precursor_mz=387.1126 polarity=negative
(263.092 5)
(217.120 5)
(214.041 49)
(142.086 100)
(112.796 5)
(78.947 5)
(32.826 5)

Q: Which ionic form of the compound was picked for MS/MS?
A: [M+HCOO]-
Q: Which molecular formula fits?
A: C16H20ClFN2O3
Q: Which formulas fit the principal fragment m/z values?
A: 142.086 C7H12NO2-
Q: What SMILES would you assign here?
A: COC1CCCCN(CC(=O)NCc2ccc(Cl)cc2F)C1=O
Q: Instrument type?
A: Bruker timsTOF Pro 2
Q: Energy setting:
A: 40 eV
Q: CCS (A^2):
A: 187.5
